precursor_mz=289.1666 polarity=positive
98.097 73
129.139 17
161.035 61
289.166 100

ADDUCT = [M+H]+
NEUTRAL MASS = 288.1586
FORMULA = C15H20N4O2
SMILES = CN1CCC(N(C)C(=O)c2ccc3[nH]c(=O)[nH]c3c2)CC1
INSTRUMENT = Bruker timsTOF Pro 2
COLLISION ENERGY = 20 eV
CCS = 172.9
